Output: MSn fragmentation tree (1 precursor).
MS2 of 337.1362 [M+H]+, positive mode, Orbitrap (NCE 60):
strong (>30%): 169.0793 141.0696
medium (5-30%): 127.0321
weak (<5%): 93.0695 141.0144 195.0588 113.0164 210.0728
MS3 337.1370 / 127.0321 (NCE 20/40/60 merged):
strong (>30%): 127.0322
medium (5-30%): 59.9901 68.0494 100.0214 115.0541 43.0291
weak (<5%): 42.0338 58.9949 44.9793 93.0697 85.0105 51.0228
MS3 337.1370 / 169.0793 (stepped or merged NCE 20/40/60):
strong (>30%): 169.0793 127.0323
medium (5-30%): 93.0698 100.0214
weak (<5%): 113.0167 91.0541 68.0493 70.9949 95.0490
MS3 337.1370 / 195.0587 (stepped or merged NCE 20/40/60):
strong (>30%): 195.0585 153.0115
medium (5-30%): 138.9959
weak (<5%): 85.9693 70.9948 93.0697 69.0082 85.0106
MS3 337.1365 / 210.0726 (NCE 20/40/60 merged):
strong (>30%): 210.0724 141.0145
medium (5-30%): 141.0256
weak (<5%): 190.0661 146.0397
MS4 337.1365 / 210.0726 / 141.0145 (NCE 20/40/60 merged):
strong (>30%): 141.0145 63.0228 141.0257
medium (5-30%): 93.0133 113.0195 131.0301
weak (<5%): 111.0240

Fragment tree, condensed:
C20H21N2OS+, minus C15H14O gives C5H7N2S+
C20H21N2OS+, minus C12H8O gives C8H13N2S+
C20H21N2OS+, minus C11H10 gives C9H11N2OS+
Determine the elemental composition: C20H20N2OS
Identify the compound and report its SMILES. CC1CCc2nc(NC(=O)Cc3cccc4ccccc34)sc2C1
